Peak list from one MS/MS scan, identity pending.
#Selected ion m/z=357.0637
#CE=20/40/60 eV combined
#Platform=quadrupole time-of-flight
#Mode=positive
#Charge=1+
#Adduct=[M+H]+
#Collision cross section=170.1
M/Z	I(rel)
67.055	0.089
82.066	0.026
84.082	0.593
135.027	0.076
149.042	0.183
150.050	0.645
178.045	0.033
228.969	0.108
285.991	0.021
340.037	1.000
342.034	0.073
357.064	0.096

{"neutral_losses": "H3N (ammonia) to 340.037", "formula": "C15H21BrN2OS", "rdbe": "6", "name": "N-(2-amino-2-cyclopropylethyl)-2-[(4-bromo-2,5-dimethylphenyl)sulfanyl]acetamide", "smiles": "Cc1cc(SCC(=O)NCC(N)C2CC2)c(C)cc1Br"}
